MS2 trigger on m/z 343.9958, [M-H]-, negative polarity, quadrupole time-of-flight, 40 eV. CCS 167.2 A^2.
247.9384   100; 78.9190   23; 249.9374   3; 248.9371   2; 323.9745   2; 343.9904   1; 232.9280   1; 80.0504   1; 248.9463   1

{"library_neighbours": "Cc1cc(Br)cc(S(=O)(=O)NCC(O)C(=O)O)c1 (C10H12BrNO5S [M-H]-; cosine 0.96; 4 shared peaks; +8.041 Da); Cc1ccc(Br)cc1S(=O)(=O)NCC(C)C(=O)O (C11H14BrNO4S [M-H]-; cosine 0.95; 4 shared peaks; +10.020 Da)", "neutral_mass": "345.0034", "formula": "C13H16BrNO3S", "fragments": "247.9384 C7H7BrNO2S-, 78.9190 Br-", "rdbe": "6", "groups": "alcohol; sulfonamide; benzene ring; aryl bromide", "name": "4-bromo-N-[(1S,4R)-4-(hydroxymethyl)cyclopent-2-en-1-yl]-2-methylbenzene-1-sulfonamide", "smiles": "Cc1cc(Br)ccc1S(=O)(=O)NC1C=CC(CO)C1"}
